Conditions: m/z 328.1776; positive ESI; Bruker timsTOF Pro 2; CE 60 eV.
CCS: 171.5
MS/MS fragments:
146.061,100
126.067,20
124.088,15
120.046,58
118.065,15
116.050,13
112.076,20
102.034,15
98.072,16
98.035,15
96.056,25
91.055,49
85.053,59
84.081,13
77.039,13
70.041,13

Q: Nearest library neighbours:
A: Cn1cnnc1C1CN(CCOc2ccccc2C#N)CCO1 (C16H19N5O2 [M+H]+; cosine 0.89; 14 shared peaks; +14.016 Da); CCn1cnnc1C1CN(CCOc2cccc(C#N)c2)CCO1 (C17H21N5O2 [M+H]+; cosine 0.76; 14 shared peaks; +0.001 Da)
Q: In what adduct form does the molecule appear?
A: [M+H]+
Q: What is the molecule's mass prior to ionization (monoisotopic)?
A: 327.1695
Q: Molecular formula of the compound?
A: C17H21N5O2
Q: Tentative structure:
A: CCn1cnnc1C1CN(CCOc2ccccc2C#N)CCO1
